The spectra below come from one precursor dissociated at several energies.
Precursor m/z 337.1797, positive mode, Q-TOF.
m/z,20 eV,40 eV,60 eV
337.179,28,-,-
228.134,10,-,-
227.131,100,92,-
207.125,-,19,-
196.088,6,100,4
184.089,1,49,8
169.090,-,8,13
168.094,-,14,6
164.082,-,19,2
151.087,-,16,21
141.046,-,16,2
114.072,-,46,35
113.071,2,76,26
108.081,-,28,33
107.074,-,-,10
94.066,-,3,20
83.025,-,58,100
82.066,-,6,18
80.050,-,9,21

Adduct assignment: [M+H]+
Which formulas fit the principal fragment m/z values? 227.131 C10H16FN4O+, 207.125 C10H15N4O+, 196.088 C9H11FN3O+, 184.089 C8H11FN3O+, 169.090 C7H10FN4+, 168.094 C8H11FN3+, 164.082 C8H10N3O+, 151.087 C8H11N2O+
Which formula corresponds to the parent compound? C15H21FN6O2
Deduced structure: Cc1nnc(N2CC(F)CC2CN(C)Cc2nc(C3CC3)no2)o1
